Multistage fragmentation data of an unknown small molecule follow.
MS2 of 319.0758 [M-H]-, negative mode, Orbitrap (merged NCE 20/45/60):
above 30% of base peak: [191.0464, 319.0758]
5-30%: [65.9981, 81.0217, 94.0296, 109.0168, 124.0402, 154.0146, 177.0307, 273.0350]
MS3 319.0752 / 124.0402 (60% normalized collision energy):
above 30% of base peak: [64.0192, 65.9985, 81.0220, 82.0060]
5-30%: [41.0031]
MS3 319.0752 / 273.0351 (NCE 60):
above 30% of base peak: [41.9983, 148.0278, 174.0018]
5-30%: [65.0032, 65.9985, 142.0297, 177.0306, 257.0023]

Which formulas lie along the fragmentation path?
C15H15N2O4S-, minus C9H9NO2S gives C6H6NO2-
C15H15N2O4S-, minus C2H6O gives C13H9N2O3S-
1. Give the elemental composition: C15H16N2O4S
2. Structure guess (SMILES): COc1cc(=O)[nH]cc1C(=O)N1CCOC(c2ccsc2)C1
